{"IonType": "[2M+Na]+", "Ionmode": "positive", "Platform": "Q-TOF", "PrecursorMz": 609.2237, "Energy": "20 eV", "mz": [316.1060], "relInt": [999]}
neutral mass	293.1164
formula	C17H15N3O2
precursor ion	C34H30N6NaO4+
fragments	316.1060 C17H15N3NaO2+
